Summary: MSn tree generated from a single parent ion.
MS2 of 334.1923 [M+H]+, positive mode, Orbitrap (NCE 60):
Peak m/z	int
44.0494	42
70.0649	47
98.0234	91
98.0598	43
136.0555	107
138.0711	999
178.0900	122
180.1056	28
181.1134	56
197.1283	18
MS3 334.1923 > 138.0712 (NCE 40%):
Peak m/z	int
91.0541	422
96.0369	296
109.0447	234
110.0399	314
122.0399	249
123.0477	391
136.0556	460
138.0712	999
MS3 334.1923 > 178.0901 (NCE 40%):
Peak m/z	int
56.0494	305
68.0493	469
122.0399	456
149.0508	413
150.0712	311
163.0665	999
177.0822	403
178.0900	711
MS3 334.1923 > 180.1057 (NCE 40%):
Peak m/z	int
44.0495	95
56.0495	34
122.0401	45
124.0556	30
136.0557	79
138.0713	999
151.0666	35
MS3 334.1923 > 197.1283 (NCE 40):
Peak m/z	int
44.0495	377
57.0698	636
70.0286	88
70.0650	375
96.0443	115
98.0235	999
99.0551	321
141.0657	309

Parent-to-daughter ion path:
C18H25FN3O2+ -(C10H16N2O2)-> C8H9FN+
C18H25FN3O2+ -(C8H14NO2)-> C10H11FN2+
C18H25FN3O2+ -(C8H12NO2)-> C10H13FN2+
C18H25FN3O2+ -(C8H8FN)-> C10H17N2O2+
1. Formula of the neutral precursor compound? C18H24FN3O2
2. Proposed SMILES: CC(C)CN1C(=O)CC(N2CCN(c3ccc(F)cc3)CC2)C1=O
